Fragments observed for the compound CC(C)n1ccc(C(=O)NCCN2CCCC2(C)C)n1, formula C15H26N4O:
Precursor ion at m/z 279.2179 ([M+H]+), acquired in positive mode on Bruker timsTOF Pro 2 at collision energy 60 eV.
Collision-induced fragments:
**+++ [above 30% of base peak]** 95.024 94.040
**++ [5-30%]** 138.066 136.087
**+ [below 5%]** 180.114 137.071
